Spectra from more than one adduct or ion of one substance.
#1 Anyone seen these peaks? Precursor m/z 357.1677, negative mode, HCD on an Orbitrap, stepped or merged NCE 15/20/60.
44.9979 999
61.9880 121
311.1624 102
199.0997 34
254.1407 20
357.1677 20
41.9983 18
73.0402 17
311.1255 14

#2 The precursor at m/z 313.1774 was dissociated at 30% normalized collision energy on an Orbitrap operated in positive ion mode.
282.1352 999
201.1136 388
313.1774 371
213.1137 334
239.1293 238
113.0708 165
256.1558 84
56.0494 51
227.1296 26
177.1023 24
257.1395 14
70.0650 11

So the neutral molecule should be 312.1695 from 357.1677 as [M+HCOO]-, 312.1701 from 313.1774 as [M+H]+.
FORMULA	C16H20N6O
FRAGMENTS	from the [M+HCOO]- precursor, 311.1624 C16H19N6O-; 199.0997 C11H11N4-
SMILES	CNC(=O)NC1CN(c2nc(-c3ccncc3)nc(C)c2C)C1
